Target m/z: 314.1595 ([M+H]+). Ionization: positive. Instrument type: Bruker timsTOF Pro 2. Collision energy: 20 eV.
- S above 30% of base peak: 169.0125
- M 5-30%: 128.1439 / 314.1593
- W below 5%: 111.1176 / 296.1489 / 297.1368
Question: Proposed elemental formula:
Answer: C16H24FNO2S
Question: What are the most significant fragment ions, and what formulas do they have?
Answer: 169.0125 C8H6FOS+; 128.1439 C8H18N+
Question: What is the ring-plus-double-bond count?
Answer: 5
Question: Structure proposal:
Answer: CSc1cccc(F)c1C(=O)NC(CO)CCC(C)(C)C
